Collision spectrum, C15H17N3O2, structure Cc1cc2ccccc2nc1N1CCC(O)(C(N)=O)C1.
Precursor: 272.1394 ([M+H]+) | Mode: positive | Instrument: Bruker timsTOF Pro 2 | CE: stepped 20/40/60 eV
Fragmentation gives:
peak 272.140 100
peak 171.092 47
peak 142.066 44
peak 227.118 38
peak 115.055 28
peak 116.052 13
peak 140.050 10
peak 199.123 8
peak 211.123 6
peak 160.076 5
peak 209.108 5
peak 183.092 4
peak 158.085 4
peak 237.102 4
peak 144.080 3
peak 159.091 3
